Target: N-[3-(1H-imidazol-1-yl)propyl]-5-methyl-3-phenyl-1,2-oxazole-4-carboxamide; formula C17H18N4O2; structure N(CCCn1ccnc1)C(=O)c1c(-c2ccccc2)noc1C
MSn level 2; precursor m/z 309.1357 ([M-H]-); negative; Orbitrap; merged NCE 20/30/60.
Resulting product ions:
55.0183 ... 7 "C3H3O-"; 67.0296 ... 9 "C3H3N2-"; 82.0292 ... 94 "C4H4NO-"; 115.0421 ... 6 "C8H5N-"; 116.0499 ... 22 "C8H6N-"; 131.0494 ... 3; 150.0665 ... 6 "C7H8N3O-"; 158.0603 ... 100 "C10H8NO-"; 309.1348 ... 70 "C17H17N4O2-"
